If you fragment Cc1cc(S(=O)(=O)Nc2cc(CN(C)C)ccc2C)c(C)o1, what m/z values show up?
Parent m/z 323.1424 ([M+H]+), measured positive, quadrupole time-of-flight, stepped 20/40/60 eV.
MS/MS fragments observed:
strong (>30%): 91.054 121.089 157.089 171.104 172.112 198.092 214.123 278.085 323.143
medium (5-30%): 119.073 156.082 170.097
Collision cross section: 178.2
